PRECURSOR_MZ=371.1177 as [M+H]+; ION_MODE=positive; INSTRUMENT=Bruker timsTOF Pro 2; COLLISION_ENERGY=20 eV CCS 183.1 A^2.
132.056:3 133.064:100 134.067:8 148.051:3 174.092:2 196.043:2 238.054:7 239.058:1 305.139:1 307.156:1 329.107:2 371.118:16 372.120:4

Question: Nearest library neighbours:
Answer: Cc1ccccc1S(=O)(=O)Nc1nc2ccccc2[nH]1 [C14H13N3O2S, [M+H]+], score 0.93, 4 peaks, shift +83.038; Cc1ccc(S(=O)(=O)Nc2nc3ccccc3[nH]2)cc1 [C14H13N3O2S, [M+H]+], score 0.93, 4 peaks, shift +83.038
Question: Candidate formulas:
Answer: C18H18N4O3S (+1.2 ppm), C8H22ClF2N6O4P (+2.0 ppm), C10H17ClF2N8O3 (+6.5 ppm); 123 CHNOPSFCl formulas within 10 ppm
Question: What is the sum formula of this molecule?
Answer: C18H18N4O3S
Question: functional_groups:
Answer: amide; aniline nitrogen; sulfonamide; benzene ring; pyrazole
Question: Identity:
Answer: 1-acetyl-N-(1H-indazol-7-yl)-2-methyl-2,3-dihydro-1H-indole-5-sulfonamide
Question: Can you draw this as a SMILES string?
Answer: CC(=O)N1c2ccc(S(=O)(=O)Nc3cccc4cn[nH]c34)cc2CC1C
